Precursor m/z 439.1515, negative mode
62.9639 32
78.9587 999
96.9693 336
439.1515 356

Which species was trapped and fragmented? [M-H]-. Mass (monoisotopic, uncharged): 440.1600. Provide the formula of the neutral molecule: C21H29O8P. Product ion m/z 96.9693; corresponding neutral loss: C21H26O4. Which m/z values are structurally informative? 96.9693 = dihydrogen phosphate; 78.9587 = metaphosphate. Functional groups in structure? ketone; alcohol; phosphate; steroid-type tetracycle. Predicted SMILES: CC12C=CC(=O)C=C1CCC1C2C(O)CC2(C)C1CCC2(O)C(=O)COP(=O)(O)O. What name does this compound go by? Prednisolone phosphate. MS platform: Orbitrap ID-X, MSn scans merged into one pseudo-MS2. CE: NCE 20/40/45/60 merged.
